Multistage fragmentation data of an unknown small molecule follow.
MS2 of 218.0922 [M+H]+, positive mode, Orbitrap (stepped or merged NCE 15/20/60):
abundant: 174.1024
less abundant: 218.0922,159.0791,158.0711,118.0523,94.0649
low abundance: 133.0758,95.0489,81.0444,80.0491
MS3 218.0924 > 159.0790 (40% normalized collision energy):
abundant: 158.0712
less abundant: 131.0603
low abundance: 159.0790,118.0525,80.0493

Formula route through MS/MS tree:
C11H12N3O2+ -(C2H3O2)-> C9H9N3+
What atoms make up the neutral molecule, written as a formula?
C11H11N3O2
Connectivity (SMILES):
Cc1cc(C(=O)O)c(C)n1-c1ncccn1
